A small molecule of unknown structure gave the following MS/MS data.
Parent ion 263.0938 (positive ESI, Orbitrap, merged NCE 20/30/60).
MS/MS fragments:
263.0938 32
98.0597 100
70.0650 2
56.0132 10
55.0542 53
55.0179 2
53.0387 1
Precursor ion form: [M+H]+
Composition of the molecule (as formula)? C12H11FN4O2
Q: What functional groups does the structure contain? amide; pyridine; pyrrolidine; aryl fluoride
Molecular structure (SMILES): O=C(c1nnc(-c2ccc(F)cn2)o1)N1CCCC1
